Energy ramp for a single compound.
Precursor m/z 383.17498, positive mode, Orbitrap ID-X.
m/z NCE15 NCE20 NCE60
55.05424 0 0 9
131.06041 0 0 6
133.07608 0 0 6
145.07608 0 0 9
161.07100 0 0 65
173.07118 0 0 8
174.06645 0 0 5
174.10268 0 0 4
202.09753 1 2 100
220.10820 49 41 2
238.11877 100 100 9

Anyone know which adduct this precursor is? [M+H]+. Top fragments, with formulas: 220.10820 C11H14N3O2+; 202.09753 C11H12N3O+; 161.07100 C9H9N2O+. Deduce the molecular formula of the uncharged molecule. C17H26N4O4S. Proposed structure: C1CC(CNC(C)=O)Cc2c(C(=O)NS(=O)(=O)C3CCCCC3)cnn21.
